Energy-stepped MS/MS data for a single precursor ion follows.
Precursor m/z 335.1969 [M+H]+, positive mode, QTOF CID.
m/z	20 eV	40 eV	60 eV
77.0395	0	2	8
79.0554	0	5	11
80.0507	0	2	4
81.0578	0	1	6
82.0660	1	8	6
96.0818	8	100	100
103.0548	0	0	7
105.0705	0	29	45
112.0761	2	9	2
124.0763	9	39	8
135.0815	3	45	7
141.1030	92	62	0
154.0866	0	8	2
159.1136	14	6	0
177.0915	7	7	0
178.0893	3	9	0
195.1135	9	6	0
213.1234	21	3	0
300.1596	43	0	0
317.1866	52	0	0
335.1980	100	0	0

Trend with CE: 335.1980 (C18H27N2O4+) dominant early, 96.0818 (C6H10N+) dominant late.
Question: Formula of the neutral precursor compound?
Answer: C18H26N2O4
Question: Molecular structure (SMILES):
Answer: Cc1cccc(C)c1OCCC(=O)N1CCCC(O)(CC(N)=O)C1
